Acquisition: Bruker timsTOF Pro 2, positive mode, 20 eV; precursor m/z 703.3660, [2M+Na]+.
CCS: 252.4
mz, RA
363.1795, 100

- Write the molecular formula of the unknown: C19H24N4O2
